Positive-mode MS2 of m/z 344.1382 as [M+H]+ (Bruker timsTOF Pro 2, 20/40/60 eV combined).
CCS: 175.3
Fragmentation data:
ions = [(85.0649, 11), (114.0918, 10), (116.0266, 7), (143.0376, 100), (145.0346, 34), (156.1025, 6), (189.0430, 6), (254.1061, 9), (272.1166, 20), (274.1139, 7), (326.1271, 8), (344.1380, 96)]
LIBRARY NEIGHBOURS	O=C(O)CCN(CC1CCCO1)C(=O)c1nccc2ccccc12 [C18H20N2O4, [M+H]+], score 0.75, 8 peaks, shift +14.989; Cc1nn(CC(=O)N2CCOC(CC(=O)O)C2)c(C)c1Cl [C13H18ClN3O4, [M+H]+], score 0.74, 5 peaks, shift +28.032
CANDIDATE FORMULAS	C11H23F2N5OS2 (-0.8 ppm), C15H22ClN3O4 (+3.0 ppm), C16H20F3N3S (-6.1 ppm); 58 CHNOPSFCl formulas within 10 ppm
FORMULA	C15H22ClN3O4
SMILES	Cc1nn(CC(=O)N(CCC(=O)O)CC2CCCO2)c(C)c1Cl
